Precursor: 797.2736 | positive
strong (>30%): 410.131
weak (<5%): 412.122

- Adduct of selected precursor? [2M+Na]+
- Anyone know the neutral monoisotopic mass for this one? 387.1417
- Give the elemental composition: C20H22FN3O2S
- Instrument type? Bruker timsTOF Pro 2
- Which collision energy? stepped 20/40/60 eV
- CCS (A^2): 260.5
